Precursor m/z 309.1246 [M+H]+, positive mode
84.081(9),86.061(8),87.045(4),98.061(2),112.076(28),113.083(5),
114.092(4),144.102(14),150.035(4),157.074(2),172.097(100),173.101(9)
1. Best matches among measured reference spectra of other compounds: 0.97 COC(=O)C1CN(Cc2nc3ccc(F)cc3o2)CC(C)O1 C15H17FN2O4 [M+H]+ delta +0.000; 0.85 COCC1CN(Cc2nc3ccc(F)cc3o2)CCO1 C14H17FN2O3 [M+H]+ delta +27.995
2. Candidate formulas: C15H17FN2O4 (+0.3 ppm), C11H21F4O3P (+2.9 ppm), C12H18F2N2O5 (-3.4 ppm), C6H16F4N8S (+6.0 ppm), C15H18ClFN4 (-10.0 ppm); 44 CHNOPSFCl formulas within 10 ppm
3. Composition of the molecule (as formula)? C15H17FN2O4
4. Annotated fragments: 172.097 C8H14NO3+, 144.102 C7H14NO2+, 112.076 C6H10NO+
5. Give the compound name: methyl (6R)-4-[(5-fluoro-1,3-benzoxazol-2-yl)methyl]-6-methylmorpholine-2-carboxylate
6. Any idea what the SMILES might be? COC(=O)C1CN(Cc2nc3cc(F)ccc3o2)CC(C)O1
7. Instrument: Bruker timsTOF Pro 2
8. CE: 40 eV
9. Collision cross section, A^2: 171.2
